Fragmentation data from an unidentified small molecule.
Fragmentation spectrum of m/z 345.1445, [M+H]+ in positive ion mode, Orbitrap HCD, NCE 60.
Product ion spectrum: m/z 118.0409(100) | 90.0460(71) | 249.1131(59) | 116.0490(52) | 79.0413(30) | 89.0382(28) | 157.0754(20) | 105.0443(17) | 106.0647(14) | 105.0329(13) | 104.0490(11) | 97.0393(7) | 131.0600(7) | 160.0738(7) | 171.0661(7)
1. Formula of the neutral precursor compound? C19H16N6O
2. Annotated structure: O=C(Nc1cc(-c2ccncc2)[nH]n1)c1ccc(Cn2cccn2)cc1
